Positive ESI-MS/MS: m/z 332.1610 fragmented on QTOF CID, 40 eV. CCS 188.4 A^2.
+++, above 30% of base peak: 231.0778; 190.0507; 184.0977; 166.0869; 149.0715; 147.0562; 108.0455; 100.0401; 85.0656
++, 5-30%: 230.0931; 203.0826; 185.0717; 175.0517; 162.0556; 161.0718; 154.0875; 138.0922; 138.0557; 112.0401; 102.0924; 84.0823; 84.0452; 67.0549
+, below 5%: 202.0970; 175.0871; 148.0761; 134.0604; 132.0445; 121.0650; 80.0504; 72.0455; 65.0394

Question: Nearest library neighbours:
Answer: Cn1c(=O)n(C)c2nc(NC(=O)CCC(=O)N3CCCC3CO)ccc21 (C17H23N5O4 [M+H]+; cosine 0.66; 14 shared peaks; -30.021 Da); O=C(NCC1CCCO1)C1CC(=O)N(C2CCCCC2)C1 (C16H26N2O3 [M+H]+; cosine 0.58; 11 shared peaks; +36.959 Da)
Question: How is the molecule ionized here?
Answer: [M+H]+
Question: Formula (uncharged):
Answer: C17H21N3O4
Question: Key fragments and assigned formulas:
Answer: 231.0778 C12H11N2O3+, 100.0401 C4H6NO2+, 85.0656 C5H9O+
Question: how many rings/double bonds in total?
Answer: 9
Question: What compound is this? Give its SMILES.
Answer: o1c(C)nc2cc(NC(=O)CCC(=O)NCC3CCCO3)ccc12
